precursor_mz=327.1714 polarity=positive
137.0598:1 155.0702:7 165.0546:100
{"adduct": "[M+H]+", "candidate_formulas": "C16H23FN2O4 (-0.2 ppm), C19H22N2O3 (+3.3 ppm), C17H19FN6 (-4.3 ppm), C9H20F2N8O3 (+4.5 ppm); 19 CHNOPSFCl formulas within 5 ppm", "formula": "C19H22N2O3", "precursor_ion": "C19H23N2O3+", "fragments": "165.0546 C9H9O3+", "smiles": "COc1cc(OC)cc(C(=O)N2CCC(Nc3ccccc3)C2)c1", "instrument": "Orbitrap ID-X", "collision_energy": "30% (normalized)"}
